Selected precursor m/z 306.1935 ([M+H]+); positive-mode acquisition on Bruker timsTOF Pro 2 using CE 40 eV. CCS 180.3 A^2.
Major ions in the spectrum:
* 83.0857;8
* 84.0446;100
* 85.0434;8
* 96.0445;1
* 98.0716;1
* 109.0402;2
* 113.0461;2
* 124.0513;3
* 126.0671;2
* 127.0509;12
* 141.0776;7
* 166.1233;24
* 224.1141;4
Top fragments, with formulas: 166.1233 C10H16NO+, 141.0776 C5H9N4O+, 127.0509 C5H7N2O2+, 84.0446 C4H6NO+, 83.0857 C6H11+
Loss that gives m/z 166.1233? C5H8N4O
Which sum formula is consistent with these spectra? C15H23N5O2
From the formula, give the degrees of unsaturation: 7
What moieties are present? amide; lactam
Proposed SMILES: CCn1nncc1C(=O)NC1CC(=O)N(C2CCCCC2)C1
